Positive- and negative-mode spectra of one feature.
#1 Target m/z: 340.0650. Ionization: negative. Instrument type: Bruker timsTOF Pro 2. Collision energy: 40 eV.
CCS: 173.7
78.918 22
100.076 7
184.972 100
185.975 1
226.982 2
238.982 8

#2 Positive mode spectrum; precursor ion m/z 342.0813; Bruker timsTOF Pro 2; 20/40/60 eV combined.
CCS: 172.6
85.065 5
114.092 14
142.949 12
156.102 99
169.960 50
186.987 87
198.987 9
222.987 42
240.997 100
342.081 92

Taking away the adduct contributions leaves 341.0723 from 340.0650 as [M-H]-, 341.0740 from 342.0813 as [M+H]+.
formula: C14H20BrN3O2
fragments: from the [M-H]- precursor, 238.982 C9H8BrN2O-; 184.972 C6H6BrN2-; 100.076 C5H10NO-; 78.918 Br-
smiles: Cc1nc(NC(=O)CCNC(=O)C(C)(C)C)ccc1Br
